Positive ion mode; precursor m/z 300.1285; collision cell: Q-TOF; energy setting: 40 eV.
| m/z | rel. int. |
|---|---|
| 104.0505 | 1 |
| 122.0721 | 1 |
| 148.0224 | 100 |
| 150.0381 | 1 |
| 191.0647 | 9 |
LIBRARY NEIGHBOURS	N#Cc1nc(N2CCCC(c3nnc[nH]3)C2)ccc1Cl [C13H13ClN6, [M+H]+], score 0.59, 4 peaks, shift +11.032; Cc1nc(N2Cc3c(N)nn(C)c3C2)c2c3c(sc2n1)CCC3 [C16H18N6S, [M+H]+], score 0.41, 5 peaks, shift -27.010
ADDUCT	[M+H]+
FORMULA	C15H17N5S
SMILES	CN(Cc1nc2ccccc2s1)Cc1nnc2n1CCC2
